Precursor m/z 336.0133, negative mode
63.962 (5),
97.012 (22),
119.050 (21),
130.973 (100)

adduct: [M-H]-
formula: C12H16ClNO4S2
fragments: 130.973 C5H4ClS-, 97.012 C5H5S-, 63.962 O2S-
groups: carboxylic acid; sulfonamide; piperidine; thiophene; aryl chloride
smiles: Cc1cc(S(=O)(=O)N2CCC(C(=O)O)C(C)C2)sc1Cl
instrument: Bruker timsTOF Pro 2
collision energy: 60 eV
ccs: 180.6
